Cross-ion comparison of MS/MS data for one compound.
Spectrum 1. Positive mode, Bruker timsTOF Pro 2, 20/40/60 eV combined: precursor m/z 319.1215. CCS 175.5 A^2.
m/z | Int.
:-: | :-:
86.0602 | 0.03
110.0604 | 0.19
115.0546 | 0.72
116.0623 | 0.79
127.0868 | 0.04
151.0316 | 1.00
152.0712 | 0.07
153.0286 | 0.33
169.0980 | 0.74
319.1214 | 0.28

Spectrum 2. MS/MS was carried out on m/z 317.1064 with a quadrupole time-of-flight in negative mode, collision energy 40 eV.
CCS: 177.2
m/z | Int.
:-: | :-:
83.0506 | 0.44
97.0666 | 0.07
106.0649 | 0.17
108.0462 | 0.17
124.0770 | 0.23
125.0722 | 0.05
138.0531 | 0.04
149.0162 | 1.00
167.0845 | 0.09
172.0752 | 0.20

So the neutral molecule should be 318.1142 from 319.1215 as [M+H]+; 318.1137 from 317.1064 as [M-H]-.
formula	C17H19ClN2O2
fragments	from the [M+H]+ precursor, 169.0980 C8H13N2O2+; 151.0316 C9H8Cl+; 116.0623 C9H8+; 115.0546 C9H7+; 110.0604 C6H8NO+
smiles	Cc1noc(C)c1CCC(=O)NC1CCc2c(Cl)cccc21
